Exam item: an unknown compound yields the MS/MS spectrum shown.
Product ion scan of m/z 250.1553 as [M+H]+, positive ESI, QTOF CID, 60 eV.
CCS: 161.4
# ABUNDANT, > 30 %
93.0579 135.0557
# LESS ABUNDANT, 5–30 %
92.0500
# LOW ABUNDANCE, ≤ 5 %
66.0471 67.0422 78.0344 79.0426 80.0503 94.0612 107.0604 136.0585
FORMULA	C13H19N3O2
SMILES	CC1(CO)CCCN1C(=O)NCc1cccnc1
